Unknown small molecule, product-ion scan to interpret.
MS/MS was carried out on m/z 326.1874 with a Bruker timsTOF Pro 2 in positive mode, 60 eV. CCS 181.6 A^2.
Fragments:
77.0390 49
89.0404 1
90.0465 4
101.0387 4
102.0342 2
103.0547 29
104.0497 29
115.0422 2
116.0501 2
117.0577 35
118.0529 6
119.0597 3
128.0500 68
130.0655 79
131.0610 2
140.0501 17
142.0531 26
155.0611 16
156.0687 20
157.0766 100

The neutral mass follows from [M+H]+ as 326.1874 - 1.0073 = 325.1801 Da.
26 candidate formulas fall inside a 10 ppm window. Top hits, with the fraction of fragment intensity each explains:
C12H23N9S +1.3 ppm, 93%
C19H23N3O2 +3.4 ppm, 99%
C14H21F2N7 -7.8 ppm, 93%
The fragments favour C19H23N3O2 (+3.4 ppm; RDBE 10).
Breaking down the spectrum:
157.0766 C10H9N2+, loss of C9H15NO2
156.0687 C10H8N2+, loss of C9H16NO2
142.0531 C9H6N2+, loss of C10H18NO2
130.0655 C9H8N+, loss of C10H16N2O2
128.0500 C9H6N+, loss of C10H18N2O2
103.0547 C8H7+, loss of C11H17N3O2
77.0390 C6H5+, loss of C13H19N3O2; phenyl
Proposed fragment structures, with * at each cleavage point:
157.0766 *Cc1cnn(-c2ccccc2)c1
156.0687 *Cc1cnn(-c2ccccc2)c1
142.0531 *c1cnn(-c2ccccc2)c1
77.0390 *c1ccccc1
The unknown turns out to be 1-[(1-phenyl-1H-pyrazol-4-yl)methyl]-octahydro-1H-indole-2-carboxylic acid; its formula is C19H23N3O2 and its SMILES is O=C(O)C1CC2CCCCC2N1Cc1cnn(-c2ccccc2)c1.
